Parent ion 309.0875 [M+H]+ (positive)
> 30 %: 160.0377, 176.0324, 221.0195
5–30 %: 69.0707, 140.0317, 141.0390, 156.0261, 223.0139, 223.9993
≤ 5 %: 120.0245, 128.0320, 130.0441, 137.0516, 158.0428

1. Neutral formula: C12H15F3N2O2S
2. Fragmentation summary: 223.9993 C7H5F3NO2S+; 221.0195 C7H7F2N2O2S+; 160.0377 C7H5F3N+
3. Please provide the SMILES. NS(=O)(=O)c1ccc(NC2CCCC2)c(C(F)(F)F)c1
4. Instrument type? Bruker timsTOF Pro 2
5. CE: 40 eV
6. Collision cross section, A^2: 166.7
